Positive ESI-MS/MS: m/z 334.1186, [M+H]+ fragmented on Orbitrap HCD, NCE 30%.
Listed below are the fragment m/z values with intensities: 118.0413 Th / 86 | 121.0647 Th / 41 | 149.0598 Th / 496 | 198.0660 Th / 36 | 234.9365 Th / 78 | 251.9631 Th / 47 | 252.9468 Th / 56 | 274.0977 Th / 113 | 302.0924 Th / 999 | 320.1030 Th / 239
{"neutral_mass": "333.1113", "precursor_ion": "C19H16N3O3+", "formula": "C19H15N3O3", "rdbe": "14", "groups": "ester, methoxy, benzene ring, indole", "smiles": "COC(=O)c1ccc(Cn2c(-c3nnco3)cc3ccccc32)cc1"}
